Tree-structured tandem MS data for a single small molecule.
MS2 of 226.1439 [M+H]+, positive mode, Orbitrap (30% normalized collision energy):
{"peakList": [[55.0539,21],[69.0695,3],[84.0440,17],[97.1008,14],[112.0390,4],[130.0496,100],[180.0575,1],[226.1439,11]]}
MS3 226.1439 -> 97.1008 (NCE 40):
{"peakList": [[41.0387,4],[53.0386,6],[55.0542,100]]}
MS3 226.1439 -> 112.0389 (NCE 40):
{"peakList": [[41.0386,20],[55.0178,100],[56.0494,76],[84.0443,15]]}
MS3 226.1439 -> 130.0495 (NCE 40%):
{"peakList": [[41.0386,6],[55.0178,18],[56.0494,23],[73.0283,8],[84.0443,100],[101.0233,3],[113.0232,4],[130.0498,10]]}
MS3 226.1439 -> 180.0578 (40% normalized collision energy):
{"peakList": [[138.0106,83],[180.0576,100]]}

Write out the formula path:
C12H20NO3+ -(C5H7NO3)-> C7H13+
C12H20NO3+ -(C7H14O)-> C5H6NO2+
C12H20NO3+ -(C7H12)-> C5H8NO3+
Q: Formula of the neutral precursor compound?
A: C12H19NO3
Q: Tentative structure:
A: O=C(O)C1CC(=O)N(C2CCCCCC2)C1
Q: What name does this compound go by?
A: 1-cycloheptyl-5-oxopyrrolidine-3-carboxylic acid
